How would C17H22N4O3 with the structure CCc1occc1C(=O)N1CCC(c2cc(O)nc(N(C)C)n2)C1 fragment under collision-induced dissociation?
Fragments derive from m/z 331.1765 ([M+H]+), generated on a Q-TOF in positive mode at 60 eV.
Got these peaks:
5-30%	80.027 95.050 [C6H7O+] 108.022
30-100%	123.045 [C7H7O2+]
CCS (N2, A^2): 175.1
